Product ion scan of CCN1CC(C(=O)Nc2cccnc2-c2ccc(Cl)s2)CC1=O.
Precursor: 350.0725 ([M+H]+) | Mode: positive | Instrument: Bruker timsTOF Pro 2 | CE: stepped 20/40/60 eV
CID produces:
350.073 (999, C16H17ClN3O2S+), 211.010 (590, C9H8ClN2S+), 265.020 (496, C12H10ClN2OS+), 293.015 (406, C13H10ClN2O2S+), 175.033 (44), 213.049 (37), 176.041 (35, C9H8N2S+), 112.077 (35, C6H10NO+), 305.015 (34, C14H10ClN2O2S+), 247.009 (33, C12H8ClN2S+), 84.045 (25, C4H6NO+), 131.062 (25), 236.989 (24, C10H6ClN2OS+), 208.994 (22, C9H6ClN2S+), 132.069 (22), 143.061 (22)
